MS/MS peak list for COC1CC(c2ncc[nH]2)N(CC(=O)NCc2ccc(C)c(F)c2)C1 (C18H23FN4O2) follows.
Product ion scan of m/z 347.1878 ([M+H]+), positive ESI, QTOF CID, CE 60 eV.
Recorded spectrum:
peak_mz | Intensity | label
:-: | :-: | :-:
77.039 | 8 | C6H5+
80.050 | 5 | C5H6N+
84.044 | 2 | C4H6NO+
97.045 | 2 | C6H6F+
103.054 | 13 | C8H7+
123.061 | 100 | C8H8F+
Collision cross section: 188.6
